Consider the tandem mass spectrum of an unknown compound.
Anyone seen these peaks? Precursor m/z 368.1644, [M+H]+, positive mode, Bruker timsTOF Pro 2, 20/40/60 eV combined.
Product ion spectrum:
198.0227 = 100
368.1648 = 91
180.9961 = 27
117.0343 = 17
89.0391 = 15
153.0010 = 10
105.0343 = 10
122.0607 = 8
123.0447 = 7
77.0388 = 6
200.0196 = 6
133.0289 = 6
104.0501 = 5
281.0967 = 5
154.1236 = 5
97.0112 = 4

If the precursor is [M+H]+, then M = 368.1644 - 1.0073 = 367.1571 Da.
There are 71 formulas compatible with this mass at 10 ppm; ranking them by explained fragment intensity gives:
C15H19F2N7O2 +0.8 ppm, 97%
C17H25N3O4S +1.5 ppm, 97%
C16H23FN5O2P -0.6 ppm, 96%
C17H23ClFN5O -1.1 ppm, 91%
Spectrum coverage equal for C17H25N3O4S and C15H19F2N7O2. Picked C17H25N3O4S, +1.5 ppm, RDBE 7.
Fragment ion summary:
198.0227 C8H8NO3S+, loss of C9H18N2O
180.9961 C8H5O3S+, loss of C9H21N3O
153.0010 C7H5O2S+, loss of C10H21N3O2
122.0607 C7H8NO+, loss of C10H18N2O3S
117.0343 C8H5O+, loss of C9H21N3O3S
105.0343 C7H5O+, loss of C10H21N3O3S; benzoyl
104.0501 C7H6N+, loss of C10H20N2O4S
89.0391 C7H5+, loss of C10H21N3O4S
77.0388 C6H5+, loss of C11H21N3O4S; phenyl
Portions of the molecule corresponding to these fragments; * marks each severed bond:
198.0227 *C(=O)c1cccc(S(N)(=O)=O)c1C
180.9961 *C(=O)c1cccc(S(*)(=O)=O)c1C
153.0010 *c1cccc(S(*)(=O)=O)c1C
117.0343 *C(=O)c1cccc(*)c1C
Best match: 2-methyl-3-[(2R,3R)-2-methyl-3-(morpholin-4-yl)pyrrolidine-1-carbonyl]benzene-1-sulfonamide (C17H25N3O4S), SMILES Cc1c(C(=O)N2CCC(N3CCOCC3)C2C)cccc1S(N)(=O)=O
